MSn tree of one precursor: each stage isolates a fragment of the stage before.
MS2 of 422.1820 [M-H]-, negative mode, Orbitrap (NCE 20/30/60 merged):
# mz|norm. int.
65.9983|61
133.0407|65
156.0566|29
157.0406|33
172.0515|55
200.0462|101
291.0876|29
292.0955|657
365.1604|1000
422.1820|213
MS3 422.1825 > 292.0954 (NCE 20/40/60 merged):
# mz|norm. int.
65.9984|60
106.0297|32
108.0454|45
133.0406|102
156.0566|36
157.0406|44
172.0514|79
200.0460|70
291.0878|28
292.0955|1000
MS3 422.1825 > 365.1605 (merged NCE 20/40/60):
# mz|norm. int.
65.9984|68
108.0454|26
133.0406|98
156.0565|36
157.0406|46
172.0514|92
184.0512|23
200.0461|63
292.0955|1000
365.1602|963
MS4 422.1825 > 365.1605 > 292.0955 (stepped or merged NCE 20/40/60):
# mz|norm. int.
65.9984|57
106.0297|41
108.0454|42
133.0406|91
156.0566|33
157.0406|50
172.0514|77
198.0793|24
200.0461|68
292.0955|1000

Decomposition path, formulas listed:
C22H24N5O4- -(C6H12NO2)-> C16H12N4O2-
C22H24N5O4- -(C2H3NO)-> C20H21N4O3- -(C4H9O)-> C16H12N4O2-
- What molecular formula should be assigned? C22H25N5O4
- Can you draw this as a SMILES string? CNC(=O)Nc1cc(Oc2cncc(C)c2)c(-c2ccc(OCC(C)(C)O)nc2)cn1
